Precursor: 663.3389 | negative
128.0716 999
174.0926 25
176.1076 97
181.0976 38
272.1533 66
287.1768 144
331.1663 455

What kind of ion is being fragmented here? [2M-H]-. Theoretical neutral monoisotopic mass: 332.1736. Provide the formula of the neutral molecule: C18H24N2O4. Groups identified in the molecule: carboxylic acid; amide; benzene ring; piperidine. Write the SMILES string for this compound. CCc1ccccc1C(=O)N(C)CC(=O)N1CCC(C(=O)O)CC1. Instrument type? Bruker timsTOF Pro 2. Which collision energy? 60 eV. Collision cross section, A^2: 265.2.
